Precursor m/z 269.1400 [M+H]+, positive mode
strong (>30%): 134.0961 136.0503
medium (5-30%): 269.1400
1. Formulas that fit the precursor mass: C15H16N4O (+1.2 ppm), C12H25FOS2 (-1.4 ppm), C11H21FO6 (+1.9 ppm), C12H17FN4O2 (-3.1 ppm); 7 CHNOPSFCl formulas within 5 ppm
2. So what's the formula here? C15H16N4O
3. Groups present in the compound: urea; benzene ring; pyrimidine
4. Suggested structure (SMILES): Cc1ccc2c(c1)CCN2C(=O)Nc1cnc(C)nc1
5. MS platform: Orbitrap ID-X
6. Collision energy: NCE 20
